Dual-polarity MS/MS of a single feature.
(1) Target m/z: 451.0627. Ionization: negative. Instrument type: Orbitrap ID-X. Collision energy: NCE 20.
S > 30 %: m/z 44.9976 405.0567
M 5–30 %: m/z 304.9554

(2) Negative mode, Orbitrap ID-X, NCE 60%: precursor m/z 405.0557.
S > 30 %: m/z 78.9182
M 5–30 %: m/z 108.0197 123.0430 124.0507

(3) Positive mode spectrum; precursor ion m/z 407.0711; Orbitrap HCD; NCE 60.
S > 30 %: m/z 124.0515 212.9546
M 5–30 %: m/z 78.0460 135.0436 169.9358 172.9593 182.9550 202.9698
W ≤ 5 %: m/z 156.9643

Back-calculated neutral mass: 406.0645 from 451.0627 as [M+HCOO]-; 406.0630 from 405.0557 as [M-H]-; 406.0638 from 407.0711 as [M+H]+.
Formula: C17H19BrN4O3
Fragments: from the [M-H]- precursor, 124.0507 C5H6N3O-; 123.0430 C5H5N3O-; 108.0197 C4H2N3O-; 78.9182 Br-
Name: N-{1-[1-(2-bromo-5-methoxybenzoyl)pyrrolidin-3-yl]-1H-pyrazol-4-yl}acetamide
Smiles: COc1ccc(Br)c(C(=O)N2CCC(n3cc(NC(C)=O)cn3)C2)c1
